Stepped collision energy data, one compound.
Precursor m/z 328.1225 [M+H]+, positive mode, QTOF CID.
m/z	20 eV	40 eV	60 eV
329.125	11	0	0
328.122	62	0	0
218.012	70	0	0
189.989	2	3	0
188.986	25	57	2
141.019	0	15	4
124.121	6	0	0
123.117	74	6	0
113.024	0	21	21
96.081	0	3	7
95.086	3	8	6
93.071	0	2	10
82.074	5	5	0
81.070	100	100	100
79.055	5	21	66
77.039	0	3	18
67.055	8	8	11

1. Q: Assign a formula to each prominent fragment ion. 218.012 C7H8NO5S+; 188.986 C6H5O5S+; 123.117 C9H15+; 113.024 C5H5O3+; 93.071 C7H9+; 81.070 C6H9+; 79.055 C6H7+; 77.039 C6H5+
2. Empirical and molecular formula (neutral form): C15H21NO5S
3. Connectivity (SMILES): COC(=O)c1coc(S(=O)(=O)N2CCCC3(CCCC3)C2)c1
